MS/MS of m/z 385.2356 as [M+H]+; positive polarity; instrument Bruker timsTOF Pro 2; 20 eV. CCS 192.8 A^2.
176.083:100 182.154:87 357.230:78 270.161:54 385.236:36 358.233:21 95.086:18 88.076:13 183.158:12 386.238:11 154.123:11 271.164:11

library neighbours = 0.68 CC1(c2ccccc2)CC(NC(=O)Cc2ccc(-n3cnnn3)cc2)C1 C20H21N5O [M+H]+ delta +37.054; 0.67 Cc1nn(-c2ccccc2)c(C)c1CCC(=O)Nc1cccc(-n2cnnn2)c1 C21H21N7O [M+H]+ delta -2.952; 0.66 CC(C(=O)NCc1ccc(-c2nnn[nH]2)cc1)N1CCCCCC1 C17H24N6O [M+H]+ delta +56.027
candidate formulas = C20H28N6O2 (+2.5 ppm), C17H34F2N2O3S (+6.5 ppm), C13H33FN8S2 (+7.7 ppm), C20H30F6 (+8.2 ppm); 53 CHNOPSFCl formulas within 10 ppm
formula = C20H28N6O2
smiles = CC(NC(=O)Cn1nnc(-c2ccccc2)n1)C1(N2CCOCC2)CCCC1
